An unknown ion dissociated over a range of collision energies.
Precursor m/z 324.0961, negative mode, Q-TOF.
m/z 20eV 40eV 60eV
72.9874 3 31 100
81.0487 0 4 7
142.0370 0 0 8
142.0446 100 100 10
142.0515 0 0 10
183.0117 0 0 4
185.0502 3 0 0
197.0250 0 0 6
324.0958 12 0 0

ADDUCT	[M-H]-
FRAGMENTS	142.0446 C5H8N3S-
FORMULA	C13H19N5OS2
SMILES	CCCc1nnc(NC(=O)NCC(C)c2ncc(C)s2)s1
